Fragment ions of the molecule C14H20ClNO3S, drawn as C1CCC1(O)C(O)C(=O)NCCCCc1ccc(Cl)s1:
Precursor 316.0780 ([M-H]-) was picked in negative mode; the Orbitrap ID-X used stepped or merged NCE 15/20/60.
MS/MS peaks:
74.0243	5
99.0450	8
101.0607	100
123.0270	11
210.0596	39
246.0364	3
280.1020	2
316.0787	30
